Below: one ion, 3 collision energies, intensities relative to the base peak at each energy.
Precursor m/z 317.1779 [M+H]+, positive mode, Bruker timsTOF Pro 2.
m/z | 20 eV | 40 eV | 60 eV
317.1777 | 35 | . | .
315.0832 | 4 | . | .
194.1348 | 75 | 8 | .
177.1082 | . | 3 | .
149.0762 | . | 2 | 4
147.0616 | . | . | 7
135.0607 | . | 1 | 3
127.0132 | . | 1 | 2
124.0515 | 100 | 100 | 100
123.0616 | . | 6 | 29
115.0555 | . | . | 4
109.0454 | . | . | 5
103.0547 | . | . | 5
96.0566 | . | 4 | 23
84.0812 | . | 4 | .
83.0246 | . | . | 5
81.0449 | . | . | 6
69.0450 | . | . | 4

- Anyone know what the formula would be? C17H21FN4O
- Resolved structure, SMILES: Cc1cc(F)ccc1C1CCN(C(=O)Nc2ccnn2C)CC1
